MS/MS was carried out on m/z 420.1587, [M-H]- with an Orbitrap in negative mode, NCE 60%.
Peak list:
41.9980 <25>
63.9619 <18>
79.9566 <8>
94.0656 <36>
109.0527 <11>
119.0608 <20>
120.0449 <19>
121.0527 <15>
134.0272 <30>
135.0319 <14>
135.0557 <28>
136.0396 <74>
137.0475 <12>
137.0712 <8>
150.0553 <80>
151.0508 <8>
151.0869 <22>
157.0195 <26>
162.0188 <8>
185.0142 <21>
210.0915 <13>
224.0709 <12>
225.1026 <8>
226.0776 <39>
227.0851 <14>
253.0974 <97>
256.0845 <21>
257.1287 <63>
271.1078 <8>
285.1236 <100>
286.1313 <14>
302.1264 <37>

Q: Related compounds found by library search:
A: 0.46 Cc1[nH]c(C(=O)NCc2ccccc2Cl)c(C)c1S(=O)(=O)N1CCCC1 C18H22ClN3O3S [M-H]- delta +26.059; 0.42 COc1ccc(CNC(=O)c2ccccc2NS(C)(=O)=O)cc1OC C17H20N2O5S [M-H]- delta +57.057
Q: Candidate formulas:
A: C13H24FN9O4S (+0.9 ppm), C20H27N3O5S (-2.8 ppm), C17H29Cl2N5O3 (+2.9 ppm); 74 CHNOPSFCl formulas within 5 ppm
Q: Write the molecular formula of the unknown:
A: C20H27N3O5S
Q: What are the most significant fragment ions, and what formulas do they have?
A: 285.1236 C16H17N2O3-; 253.0974 C15H13N2O2-; 150.0553 C8H8NO2-
Q: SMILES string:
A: COc1ccc(OC)c(CNC(=O)c2[nH]c(C)c(S(=O)(=O)N3CCCC3)c2C)c1
Q: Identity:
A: N-[(2,5-DIMETHOXYPHENYL)METHYL]-3,5-DIMETHYL-4-(PYRROLIDINE-1-SULFONYL)-1H-PYRROLE-2-CARBOXAMIDE
